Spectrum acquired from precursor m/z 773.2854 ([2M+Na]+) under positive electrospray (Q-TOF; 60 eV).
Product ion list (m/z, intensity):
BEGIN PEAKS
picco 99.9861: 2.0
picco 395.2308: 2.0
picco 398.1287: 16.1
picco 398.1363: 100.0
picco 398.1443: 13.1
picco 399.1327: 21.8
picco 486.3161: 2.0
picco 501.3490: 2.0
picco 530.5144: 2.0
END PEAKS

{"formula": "C18H22ClN5O2"}
